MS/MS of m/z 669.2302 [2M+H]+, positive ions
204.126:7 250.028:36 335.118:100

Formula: C15H18N4O3S
Instrument: Bruker timsTOF Pro 2
Collision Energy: 20/40/60 eV combined
Ccs: 243.7
